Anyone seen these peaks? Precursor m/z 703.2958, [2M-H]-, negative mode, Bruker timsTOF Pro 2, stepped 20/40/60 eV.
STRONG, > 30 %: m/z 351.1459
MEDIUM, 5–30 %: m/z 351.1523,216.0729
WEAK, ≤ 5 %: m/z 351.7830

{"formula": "C17H19F3N4O", "precursor_ion": "C34H37F6N8O2-"}
